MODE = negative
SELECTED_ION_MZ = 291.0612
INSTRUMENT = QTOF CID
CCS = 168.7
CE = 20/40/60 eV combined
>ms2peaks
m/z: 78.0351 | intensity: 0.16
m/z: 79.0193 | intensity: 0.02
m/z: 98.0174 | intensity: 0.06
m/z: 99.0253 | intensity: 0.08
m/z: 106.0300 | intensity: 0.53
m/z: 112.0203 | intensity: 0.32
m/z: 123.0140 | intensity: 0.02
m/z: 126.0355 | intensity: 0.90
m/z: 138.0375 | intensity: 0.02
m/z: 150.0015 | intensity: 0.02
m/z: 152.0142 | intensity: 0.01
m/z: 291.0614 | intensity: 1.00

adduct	[M-H]-
candidate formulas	C14H13FN2O2S (+1.0 ppm), C10H16ClF3O4 (-1.5 ppm), C14H8N6O2 (-8.2 ppm); 55 CHNOPSFCl formulas within 10 ppm
formula	C14H13FN2O2S
precursor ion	C14H12FN2O2S-
fragments	126.0355 C6H5FNO-, 112.0203 C5H3FNO-, 106.0300 C6H4NO-, 78.0351 C5H4N-
smiles	C(=O)(Cn1cc(F)ccc1=O)Nc1cccc(SC)c1
